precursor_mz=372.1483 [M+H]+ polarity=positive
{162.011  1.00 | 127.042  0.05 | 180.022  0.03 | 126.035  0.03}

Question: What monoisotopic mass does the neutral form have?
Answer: 371.1401
Question: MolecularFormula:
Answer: C20H22ClN3O2
Question: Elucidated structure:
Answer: O=C(c1ccc2ccc(Cl)cc2n1)N1CCC(N2CCCCC2=O)CC1
Question: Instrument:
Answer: Bruker timsTOF Pro 2
Question: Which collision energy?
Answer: 60 eV
Question: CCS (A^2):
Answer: 184.8
